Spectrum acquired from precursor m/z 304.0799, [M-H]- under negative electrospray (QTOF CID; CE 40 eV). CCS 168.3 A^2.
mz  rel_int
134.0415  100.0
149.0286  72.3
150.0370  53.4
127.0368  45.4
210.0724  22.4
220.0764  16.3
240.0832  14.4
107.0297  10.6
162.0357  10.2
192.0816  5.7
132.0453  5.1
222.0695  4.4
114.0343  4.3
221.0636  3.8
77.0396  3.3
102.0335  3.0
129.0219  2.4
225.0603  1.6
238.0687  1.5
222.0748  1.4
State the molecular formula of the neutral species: C16H13F2NO3. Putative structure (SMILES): O=C(Cc1ccc(F)cc1F)NCc1cccc(C(=O)O)c1. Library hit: 3-{[2-(2,4-difluorophenyl)acetamido]methyl}benzoic acid.
